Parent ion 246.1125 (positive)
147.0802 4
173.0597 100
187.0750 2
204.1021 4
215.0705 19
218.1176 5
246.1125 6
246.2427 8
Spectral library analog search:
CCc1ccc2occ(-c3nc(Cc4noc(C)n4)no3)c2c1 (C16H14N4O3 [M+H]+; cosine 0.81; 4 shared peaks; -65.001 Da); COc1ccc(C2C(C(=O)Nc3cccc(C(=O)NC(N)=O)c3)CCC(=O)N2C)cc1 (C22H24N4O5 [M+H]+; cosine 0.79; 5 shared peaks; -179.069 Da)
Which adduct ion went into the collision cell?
[M+H-H2O]+
Monoisotopic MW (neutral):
263.1158
Assigned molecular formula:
C14H17NO4
The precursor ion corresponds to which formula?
C14H16NO3+
Which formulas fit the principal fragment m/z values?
218.1176 C13H16NO2+; 215.0705 C13H11O3+; 173.0597 C11H9O2+
Which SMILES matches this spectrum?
COc1ccc(C2C(C(=O)O)CCC(=O)N2C)cc1
MS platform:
Orbitrap ID-X
Collision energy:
NCE 20%
